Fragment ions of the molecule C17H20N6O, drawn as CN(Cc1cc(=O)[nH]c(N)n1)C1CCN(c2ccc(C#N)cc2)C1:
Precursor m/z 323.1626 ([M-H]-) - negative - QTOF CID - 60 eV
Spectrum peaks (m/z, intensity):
[65.0152, 0.04] <C3HN2->
[81.0455, 0.10] <C4H5N2->
[82.0300, 0.07]
[83.0248, 0.34]
[95.0248, 0.06] <C4H3N2O->
[96.0315, 0.14]
[102.0342, 0.09] <C7H4N->
[106.0410, 0.55] <C5H4N3->
[110.0354, 0.09] <C4H4N3O->
[111.0561, 0.27] <C5H7N2O->
[116.0501, 0.05] <C8H6N->
[117.0459, 1.00] <C7H5N2->
[120.0201, 0.39] <C5H2N3O->
[123.0430, 0.22]
[143.0607, 0.06] <C9H7N2->
[151.0880, 0.09]
CCS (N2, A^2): 186.4
